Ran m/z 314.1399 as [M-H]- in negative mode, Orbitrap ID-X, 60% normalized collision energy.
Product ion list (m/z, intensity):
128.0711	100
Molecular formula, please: C18H21NO4. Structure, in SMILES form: O=C(Cc1coc2c(C)c(C)ccc12)N1CCCC(C(=O)O)C1.
